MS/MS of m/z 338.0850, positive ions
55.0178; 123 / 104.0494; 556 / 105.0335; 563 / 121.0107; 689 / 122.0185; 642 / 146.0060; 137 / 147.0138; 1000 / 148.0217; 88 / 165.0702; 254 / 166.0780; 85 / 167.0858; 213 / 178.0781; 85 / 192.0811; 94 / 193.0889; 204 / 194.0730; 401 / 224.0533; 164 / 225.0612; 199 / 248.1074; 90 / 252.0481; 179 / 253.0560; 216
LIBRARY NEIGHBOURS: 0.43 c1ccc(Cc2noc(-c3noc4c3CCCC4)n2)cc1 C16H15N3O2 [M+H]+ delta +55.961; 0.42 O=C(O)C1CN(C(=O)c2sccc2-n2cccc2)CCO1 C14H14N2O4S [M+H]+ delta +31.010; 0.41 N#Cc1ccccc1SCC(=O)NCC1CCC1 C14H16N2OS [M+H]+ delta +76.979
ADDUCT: [M+H]+
FORMULA: C19H15NO3S
FRAGMENTS: 253.0560 C15H11NOS+, 252.0481 C15H10NOS+, 225.0612 C14H11NS+, 193.0889 C14H11N+, 147.0138 C8H5NS+
SMILES: O=C1OCCC1Sc1nc(-c2ccccc2)c(-c2ccccc2)o1
NAME: 3-[(4,5-diphenyl-1,3-oxazol-2-yl)sulfanyl]dihydro-2(3H)-furanone
INSTRUMENT: Orbitrap ID-X
COLLISION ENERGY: 60% (normalized)
